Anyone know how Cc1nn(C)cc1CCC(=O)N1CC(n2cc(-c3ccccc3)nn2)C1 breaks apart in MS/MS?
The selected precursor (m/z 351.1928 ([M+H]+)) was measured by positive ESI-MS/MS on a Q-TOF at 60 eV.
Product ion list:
strong (>30%): 109.076 [C6H9N2+] 123.092 [C7H11N2+]
medium (5-30%): 151.087 [C8H11N2O+] 97.076 [C5H9N2+] 82.066 [C5H8N+] 96.068 [C5H8N2+] 68.050 [C4H6N+] 95.061 [C5H7N2+] 91.055
weak (<5%): 83.073 [C5H9N+] 156.081 128.063
Ion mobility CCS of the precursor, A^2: 179.6
